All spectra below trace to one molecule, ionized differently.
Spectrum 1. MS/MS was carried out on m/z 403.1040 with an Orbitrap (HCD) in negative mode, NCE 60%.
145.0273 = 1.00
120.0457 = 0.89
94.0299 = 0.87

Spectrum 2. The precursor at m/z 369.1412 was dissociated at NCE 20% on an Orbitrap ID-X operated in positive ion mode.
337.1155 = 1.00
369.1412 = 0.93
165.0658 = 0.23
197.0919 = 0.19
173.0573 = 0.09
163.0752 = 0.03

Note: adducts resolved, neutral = 368.1346 from 403.1040 as [M+Cl]-; 368.1339 from 369.1412 as [M+H]+.
1. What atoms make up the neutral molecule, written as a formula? C18H19F3N2O3
2. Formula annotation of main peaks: from the [M+Cl]- precursor, 145.0273 C7H4F3-, 120.0457 C7H6NO-, 94.0299 C5H4NO-
3. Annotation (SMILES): COCCn1cc(C(=O)NC(C)c2cccc(C(F)(F)F)c2)ccc1=O
